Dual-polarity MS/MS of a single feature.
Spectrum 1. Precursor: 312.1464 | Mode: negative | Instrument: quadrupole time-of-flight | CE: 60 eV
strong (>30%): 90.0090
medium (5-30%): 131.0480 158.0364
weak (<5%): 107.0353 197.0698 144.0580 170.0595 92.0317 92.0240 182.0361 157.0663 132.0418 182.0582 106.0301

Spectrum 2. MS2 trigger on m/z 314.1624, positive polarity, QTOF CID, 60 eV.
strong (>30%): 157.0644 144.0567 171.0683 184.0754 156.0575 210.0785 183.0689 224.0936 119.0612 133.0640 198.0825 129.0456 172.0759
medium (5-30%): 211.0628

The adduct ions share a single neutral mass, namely 313.1537 from 312.1464 as [M-H]-; 313.1551 from 314.1624 as [M+H]+.
Provide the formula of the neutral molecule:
C16H19N5O2
Write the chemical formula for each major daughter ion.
from the [M+H]+ precursor, 224.0936 C12H10N5+, 210.0785 C11H8N5+, 183.0689 C10H7N4+, 171.0683 C9H7N4+, 156.0575 C9H6N3+
Structure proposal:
c1cc(-n2ncc(C#N)c2N)ccc1NC(=O)C(CC)OCC
